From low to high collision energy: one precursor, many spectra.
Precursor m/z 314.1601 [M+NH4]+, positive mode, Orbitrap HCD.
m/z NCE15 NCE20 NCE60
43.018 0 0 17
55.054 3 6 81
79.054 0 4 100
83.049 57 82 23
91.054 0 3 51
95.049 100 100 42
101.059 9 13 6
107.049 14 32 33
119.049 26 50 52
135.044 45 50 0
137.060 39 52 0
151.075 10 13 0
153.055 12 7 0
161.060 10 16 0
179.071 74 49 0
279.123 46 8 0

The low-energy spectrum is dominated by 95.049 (C6H7O+), the high-energy spectrum by 79.054 (C6H7+).
fragments	279.123 C15H19O5+; 179.071 C10H11O3+; 161.060 C10H9O2+; 153.055 C8H9O3+; 151.075 C9H11O2+; 137.060 C8H9O2+; 135.044 C8H7O2+; 119.049 C8H7O+
formula	C15H20O6
name	Phomopsolide B
smiles	CC=C(C)C(=O)OC1C=CC(=O)OC1C=CC(O)C(C)O
main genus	Phomopsis
